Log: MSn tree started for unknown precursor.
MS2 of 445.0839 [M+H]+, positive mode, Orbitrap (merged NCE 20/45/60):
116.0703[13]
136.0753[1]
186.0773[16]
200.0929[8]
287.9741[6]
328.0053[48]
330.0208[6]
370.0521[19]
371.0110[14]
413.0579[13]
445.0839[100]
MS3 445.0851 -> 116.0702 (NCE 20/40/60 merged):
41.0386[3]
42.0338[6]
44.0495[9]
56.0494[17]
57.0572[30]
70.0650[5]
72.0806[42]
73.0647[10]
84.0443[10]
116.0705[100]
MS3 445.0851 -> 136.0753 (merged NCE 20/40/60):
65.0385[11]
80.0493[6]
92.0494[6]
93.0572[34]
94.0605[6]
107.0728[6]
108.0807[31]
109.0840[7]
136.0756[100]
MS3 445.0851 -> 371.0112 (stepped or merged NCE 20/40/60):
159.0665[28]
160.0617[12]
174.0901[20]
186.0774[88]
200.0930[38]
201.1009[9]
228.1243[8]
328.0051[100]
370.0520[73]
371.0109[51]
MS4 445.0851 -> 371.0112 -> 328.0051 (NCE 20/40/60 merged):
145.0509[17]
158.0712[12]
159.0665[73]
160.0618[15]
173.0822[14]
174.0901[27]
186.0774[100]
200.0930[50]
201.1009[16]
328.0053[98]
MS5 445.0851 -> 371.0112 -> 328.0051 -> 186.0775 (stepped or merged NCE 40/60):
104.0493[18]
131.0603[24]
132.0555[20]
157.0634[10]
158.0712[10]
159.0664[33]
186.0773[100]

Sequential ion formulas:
C15H22IN6O2+ -(C10H12IN5)-> C5H10NO2+
C15H22IN6O2+ -(C4H10O)-> C11H12IN6O+ -(CHNO)-> C10H11IN5+
{"formula": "C15H21IN6O2", "smiles": "c1(-c2ccnc(NCC(C)NC(=O)OC)n2)cn(C(C)C)nc1I"}
